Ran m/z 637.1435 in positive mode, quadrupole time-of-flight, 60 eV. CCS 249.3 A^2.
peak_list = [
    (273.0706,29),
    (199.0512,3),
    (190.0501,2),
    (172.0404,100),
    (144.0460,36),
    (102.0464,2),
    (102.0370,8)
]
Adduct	[2M+H]+
Neutral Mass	318.0674
Formula	C15H14N2O4S
Smiles	O=C(NC1(C(=O)O)CCSC1)c1cc2ccccc2c(=O)[nH]1
